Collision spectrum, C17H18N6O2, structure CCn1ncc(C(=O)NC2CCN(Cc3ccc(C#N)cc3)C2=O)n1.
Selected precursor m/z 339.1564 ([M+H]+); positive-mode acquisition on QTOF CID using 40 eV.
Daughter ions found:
m/z|Rel. Int.|annotation
199.0873|12|C12H11N2O+
124.0510|39|C5H6N3O+
123.0669|7|C5H7N4+
116.0501|100|C8H6N+
96.0198|15|C3H2N3O+
89.0391|4|C7H5+
